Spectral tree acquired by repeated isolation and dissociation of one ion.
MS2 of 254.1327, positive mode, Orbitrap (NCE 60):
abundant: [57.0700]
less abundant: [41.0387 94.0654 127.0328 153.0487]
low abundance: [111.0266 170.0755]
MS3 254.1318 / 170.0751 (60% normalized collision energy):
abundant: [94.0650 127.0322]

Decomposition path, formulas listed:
C12H20N3OS+, minus C5H8O gives C7H12N3S+
- Which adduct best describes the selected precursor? [M+H]+
- Formula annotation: C12H19N3OS
- What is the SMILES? CC(C)(C)C(=O)Nc1nc2c(s1)CC(N)CC2
